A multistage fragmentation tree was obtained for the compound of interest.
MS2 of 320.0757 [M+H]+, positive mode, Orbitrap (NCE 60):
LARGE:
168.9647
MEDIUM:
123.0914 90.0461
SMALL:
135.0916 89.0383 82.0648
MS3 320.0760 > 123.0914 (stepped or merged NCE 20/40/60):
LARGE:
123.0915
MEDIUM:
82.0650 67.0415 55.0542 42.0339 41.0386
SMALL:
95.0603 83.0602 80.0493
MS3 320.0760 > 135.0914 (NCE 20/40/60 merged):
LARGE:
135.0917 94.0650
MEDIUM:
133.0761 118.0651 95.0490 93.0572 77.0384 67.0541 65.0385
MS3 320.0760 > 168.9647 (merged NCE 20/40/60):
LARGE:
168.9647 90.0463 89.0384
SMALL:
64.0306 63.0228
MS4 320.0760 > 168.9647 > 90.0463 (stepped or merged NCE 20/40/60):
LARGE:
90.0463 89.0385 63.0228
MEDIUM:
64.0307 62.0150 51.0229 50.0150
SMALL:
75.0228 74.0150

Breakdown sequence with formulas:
C15H19BrN3+ -(C8H8BrN)-> C7H11N2+
C15H19BrN3+ -(C7H8BrN)-> C8H11N2+
C15H19BrN3+ -(C8H13N3)-> C7H6Br+ -(Br)-> C7H6+
Predicted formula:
C15H18BrN3
Tentative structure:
Cc1nccn1CC1CN(Cc2ccccc2Br)C1
